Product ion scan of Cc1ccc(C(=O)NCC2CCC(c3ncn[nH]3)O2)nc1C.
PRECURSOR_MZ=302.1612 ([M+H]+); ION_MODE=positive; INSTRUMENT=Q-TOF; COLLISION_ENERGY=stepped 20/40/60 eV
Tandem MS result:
77.040 10 C6H5+
79.056 9
98.036 9 C3H4N3O+
106.066 48 C7H8N+
108.057 7 C5H6N3+
134.061 10 C8H8NO+
134.072 16 C7H8N3+
151.089 9 C8H11N2O+
152.083 25 C7H10N3O+
284.151 17 C15H18N5O+
302.162 100 C15H20N5O2+
CCS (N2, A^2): 174.4
